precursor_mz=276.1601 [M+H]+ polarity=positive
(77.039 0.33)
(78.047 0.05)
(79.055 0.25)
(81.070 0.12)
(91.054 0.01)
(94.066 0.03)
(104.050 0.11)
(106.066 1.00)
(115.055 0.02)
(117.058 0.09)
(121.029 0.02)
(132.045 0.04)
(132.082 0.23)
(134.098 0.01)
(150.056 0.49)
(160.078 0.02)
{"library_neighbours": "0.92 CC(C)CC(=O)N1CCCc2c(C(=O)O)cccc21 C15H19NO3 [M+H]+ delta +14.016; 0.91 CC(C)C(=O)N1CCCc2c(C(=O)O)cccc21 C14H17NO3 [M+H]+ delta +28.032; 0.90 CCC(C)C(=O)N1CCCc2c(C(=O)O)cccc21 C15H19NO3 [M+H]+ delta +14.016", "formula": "C16H21NO3", "rdbe": "7", "smiles": "CC(C)CCC(=O)N1CCCc2c(C(=O)O)cccc21", "instrument": "Bruker timsTOF Pro 2", "collision_energy": "60 eV", "ccs": "166.4"}
